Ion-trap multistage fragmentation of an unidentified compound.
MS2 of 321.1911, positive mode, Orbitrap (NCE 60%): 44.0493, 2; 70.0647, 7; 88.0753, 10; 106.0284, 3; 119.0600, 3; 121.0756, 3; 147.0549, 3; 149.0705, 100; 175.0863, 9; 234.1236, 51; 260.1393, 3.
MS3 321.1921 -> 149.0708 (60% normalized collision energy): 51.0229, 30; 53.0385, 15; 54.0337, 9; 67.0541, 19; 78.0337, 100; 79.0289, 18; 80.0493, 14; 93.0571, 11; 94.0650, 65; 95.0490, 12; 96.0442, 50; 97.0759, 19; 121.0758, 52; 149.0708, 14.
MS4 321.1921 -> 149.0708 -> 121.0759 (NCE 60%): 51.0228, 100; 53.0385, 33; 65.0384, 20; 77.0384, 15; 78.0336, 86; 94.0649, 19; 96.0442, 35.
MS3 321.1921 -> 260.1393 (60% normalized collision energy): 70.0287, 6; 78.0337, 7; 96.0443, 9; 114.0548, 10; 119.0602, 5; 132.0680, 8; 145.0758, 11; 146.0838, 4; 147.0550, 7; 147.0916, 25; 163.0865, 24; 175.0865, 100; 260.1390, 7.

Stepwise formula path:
C16H25N4O3+ -(C8H16N2O2)-> C8H9N2O+ -(CO)-> C7H9N2+
C16H25N4O3+ -(C2H7NO)-> C14H18N3O2+
- Determine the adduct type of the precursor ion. [M+H]+
- What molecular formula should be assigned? C16H24N4O3
- What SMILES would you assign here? O=C(c1ccc(N2CCN(CCO)CC2)nc1)N1CCOCC1
- Which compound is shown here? 2-{4-[5-(4-morpholinylcarbonyl)-2-pyridinyl]-1-piperazinyl}ethanol
